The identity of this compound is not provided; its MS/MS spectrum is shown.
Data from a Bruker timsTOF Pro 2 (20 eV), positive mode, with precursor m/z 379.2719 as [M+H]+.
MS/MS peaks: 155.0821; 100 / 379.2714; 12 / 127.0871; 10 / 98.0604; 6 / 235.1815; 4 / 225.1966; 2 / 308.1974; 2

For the [M+H]+ case the neutral comes to 379.2719 - 1.0073 = 378.2646 Da.
Exam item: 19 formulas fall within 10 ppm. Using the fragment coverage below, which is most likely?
C20H34N4O3 +4.1 ppm, 100%
C25H34N2O -6.6 ppm, 18%
C14H35N8O2P +6.8 ppm, 97%
C13H31FN10O2 +8.1 ppm, 98%
C22H35FN2O2 -9.6 ppm, 98%
Of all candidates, C20H34N4O3 explains the product ions best (+4.1 ppm, RDBE 6).
Interpretation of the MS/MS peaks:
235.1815 C14H23N2O+, loss of C6H12N2O2
155.0821 C7H11N2O2+, loss of C13H24N2O
127.0871 C6H11N2O+, loss of C14H24N2O2
98.0604 C5H8NO+, loss of C15H27N3O2
These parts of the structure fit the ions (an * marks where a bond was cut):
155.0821 *C(=O)CNC(=O)N1CCCC1
127.0871 *CNC(=O)N1CCCC1
Confirmed: CC1CC1C(=O)NCC1CCC(CNC(=O)CNC(=O)N2CCCC2)CC1 (C20H34N4O3).
